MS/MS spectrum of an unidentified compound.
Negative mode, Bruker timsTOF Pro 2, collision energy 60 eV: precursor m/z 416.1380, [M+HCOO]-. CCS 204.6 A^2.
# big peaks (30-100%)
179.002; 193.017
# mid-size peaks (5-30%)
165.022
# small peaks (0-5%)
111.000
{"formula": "C20H22ClN3O2", "name": "N-(adamantan-1-yl)-2-(6-chloro-4-oxo-3,4-dihydroquinazolin-3-yl)acetamide", "smiles": "C1C2CC3CC(C2)CC1(NC(=O)Cn1cnc2ccc(Cl)cc2c1=O)C3"}
